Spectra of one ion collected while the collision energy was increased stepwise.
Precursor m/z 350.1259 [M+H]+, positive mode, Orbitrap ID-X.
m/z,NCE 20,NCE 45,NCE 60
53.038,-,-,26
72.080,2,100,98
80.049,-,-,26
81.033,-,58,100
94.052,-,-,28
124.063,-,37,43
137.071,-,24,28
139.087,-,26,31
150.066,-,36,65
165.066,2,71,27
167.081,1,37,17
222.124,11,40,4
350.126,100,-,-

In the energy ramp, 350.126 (C17H21ClN3O3+) starts as the base peak and 81.033 (C5H5O+) ends as it.
Formula: C17H20ClN3O3
Smiles: Cc1nnc(C23COCC2CN(CCOc2ccc(Cl)cc2)C3)o1
